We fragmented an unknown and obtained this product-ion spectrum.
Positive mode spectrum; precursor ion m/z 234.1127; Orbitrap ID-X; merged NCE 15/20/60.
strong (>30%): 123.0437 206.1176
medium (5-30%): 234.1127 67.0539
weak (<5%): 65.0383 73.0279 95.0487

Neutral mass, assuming [M+H-H2O]+: 234.1127 + 17.0033 = 251.1160 Da.
For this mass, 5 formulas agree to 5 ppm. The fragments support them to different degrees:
C13H17NO4 +0.9 ppm, 100%
C11H19F2NOS +1.8 ppm, 9%
C10H18FNO5 -3.6 ppm, 11%
C8H18ClN5O2 +4.3 ppm, 99%
C13H17NO4 was retained as the molecular formula: +0.9 ppm, RDBE 6, best fragment agreement.
Proposed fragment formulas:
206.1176 C12H16NO2+, loss of carbon monoxide (CO)
123.0437 C7H7O2+, loss of C6H9NO
67.0539 C5H7+, loss of C8H9NO3
65.0383 C5H5+, loss of C8H11NO3
Here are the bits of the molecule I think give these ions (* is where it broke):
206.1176 *C1CCCCN1C(=O)c1oc(C)cc1C
123.0437 *C(=O)c1oc(C)cc1C
Formula C13H17NO4 - structure OC(=O)C1CCCCN1C(=O)c1oc(C)cc1C.
